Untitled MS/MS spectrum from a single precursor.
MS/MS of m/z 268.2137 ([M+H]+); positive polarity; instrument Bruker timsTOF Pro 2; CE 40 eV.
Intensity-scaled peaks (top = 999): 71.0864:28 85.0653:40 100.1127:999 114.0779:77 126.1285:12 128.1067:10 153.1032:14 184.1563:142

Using [M+H]+, the arithmetic 268.2137 - 1.0073 gives 267.2064 Da for M.
Within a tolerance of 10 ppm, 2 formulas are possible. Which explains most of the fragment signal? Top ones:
C13H25N5O +1.9 ppm, 100%
C10H26FN5O2 -2.4 ppm, 79%
C13H25N5O was retained as the molecular formula: +1.9 ppm, RDBE 4, best fragment agreement.
Fragments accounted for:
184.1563 C8H18N5+, loss of C5H8O
114.0779 C3H8N5+, loss of C10H18O
100.1127 C6H14N+, loss of C7H12N4O
85.0653 C5H9O+, loss of C8H17N5
Substructure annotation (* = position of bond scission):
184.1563 *N(CCc1nn[nH]n1)CC(C)(C)C
114.0779 *N(*)CCc1nn[nH]n1
100.1127 *CN(*)CC(C)(C)C
85.0653 *C(=O)CC(C)C
Structure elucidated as O=C(CC(C)C)N(CCc1nn[nH]n1)CC(C)(C)C; its formula is C13H25N5O.
